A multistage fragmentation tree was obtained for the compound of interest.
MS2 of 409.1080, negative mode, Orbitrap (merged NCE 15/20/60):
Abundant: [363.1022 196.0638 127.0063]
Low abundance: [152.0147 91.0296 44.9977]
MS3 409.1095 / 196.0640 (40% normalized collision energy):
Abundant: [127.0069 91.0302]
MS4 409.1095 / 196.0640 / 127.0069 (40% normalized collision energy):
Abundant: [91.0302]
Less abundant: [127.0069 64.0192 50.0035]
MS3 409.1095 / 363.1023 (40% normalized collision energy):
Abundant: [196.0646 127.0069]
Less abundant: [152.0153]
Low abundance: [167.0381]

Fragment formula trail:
C18H19ClFN4O4-, minus C9H8FNO4 gives C9H11ClN3-, minus C4H7N gives C5H4ClN2-
C18H19ClFN4O4-, minus CH2O2 gives C17H17ClFN4O2-
1. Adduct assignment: [M+HCOO]-
2. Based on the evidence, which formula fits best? C17H18ClFN4O2
3. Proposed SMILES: COc1ccc(NC(=O)N2CCN(c3ccncc3Cl)CC2)cc1F
